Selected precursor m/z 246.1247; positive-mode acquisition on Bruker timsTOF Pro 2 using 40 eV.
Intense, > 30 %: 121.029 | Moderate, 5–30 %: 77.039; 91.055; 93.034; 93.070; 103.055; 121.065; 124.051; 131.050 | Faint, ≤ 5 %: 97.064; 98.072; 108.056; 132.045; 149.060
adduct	[M+H]+
formula	C13H15N3O2
rdbe	8
groups	amide; benzene ring; pyrazole
smiles	CCOc1ccccc1C(=O)Nc1cnn(C)c1
